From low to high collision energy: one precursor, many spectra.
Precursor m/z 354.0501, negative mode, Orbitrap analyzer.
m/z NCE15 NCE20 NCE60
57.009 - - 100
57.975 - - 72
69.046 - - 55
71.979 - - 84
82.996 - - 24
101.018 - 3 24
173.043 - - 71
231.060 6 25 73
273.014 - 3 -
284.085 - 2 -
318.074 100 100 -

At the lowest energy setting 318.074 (C15H16N3OS2-) is the base peak; at the highest, 57.009 (CHN2O-) is.
Adduct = [M+Cl]-
Fragments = 318.074 C15H16N3OS2-; 231.060 C12H11N2OS-; 173.043 C11H9S-; 101.018 C3H5N2S-; 71.979 CN2S-; 57.975 CNS-; 57.009 CHN2O-
Formula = C15H17N3OS2
Smiles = c1(C(=O)NNC(=S)NCC)csc(C)c1-c1ccccc1
